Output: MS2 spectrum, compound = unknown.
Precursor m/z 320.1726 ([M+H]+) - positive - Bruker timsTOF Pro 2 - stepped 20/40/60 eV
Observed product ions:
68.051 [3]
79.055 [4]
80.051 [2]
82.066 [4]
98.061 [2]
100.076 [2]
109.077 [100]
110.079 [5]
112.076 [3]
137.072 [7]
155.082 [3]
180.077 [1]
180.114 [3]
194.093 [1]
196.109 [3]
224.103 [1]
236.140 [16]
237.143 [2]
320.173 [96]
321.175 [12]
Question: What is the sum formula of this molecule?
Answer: C15H21N5O3
Question: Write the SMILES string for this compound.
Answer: Cc1cc(C)n(CC(=O)N2CCOC(C)C2c2nc(C)no2)n1
